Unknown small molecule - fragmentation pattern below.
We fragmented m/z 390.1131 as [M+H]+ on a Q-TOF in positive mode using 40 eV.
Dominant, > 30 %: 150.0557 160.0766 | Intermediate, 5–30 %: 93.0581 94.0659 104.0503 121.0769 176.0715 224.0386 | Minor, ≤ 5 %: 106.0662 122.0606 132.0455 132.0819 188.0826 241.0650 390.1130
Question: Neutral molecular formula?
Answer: C18H19N3O5S
Question: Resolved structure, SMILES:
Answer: O=C(O)C(Cc1ccncc1)NS(=O)(=O)c1ccc(N2CCCC2=O)cc1
Question: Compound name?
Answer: 2-[4-(2-oxopyrrolidin-1-yl)benzenesulfonamido]-3-(pyridin-4-yl)propanoic acid
